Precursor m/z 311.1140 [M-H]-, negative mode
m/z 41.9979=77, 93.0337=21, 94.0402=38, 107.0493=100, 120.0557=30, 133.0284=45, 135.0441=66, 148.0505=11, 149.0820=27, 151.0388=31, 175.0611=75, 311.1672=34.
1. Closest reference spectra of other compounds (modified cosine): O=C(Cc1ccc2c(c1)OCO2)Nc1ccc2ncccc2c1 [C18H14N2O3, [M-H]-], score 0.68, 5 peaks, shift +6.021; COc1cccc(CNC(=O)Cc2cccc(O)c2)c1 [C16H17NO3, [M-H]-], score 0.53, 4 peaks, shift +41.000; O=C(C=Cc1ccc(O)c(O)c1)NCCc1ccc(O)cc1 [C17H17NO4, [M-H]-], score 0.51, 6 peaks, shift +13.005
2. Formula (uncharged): C16H16N4O3
3. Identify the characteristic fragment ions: 41.9979 = cyanate
4. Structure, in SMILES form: O=C(Cc1ccc2c(c1)OCO2)N1CC(Nc2ccncn2)C1
5. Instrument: Orbitrap ID-X
6. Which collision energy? NCE 30
